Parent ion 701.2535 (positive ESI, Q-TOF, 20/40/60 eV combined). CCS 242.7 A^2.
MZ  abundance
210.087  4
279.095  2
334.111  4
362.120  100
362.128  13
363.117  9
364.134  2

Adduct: [2M+Na]+
Formula: C15H16F3N5O
Rdbe: 9
Smiles: O=C(Cn1cnnn1)NC1CCCC1c1ccccc1C(F)(F)F
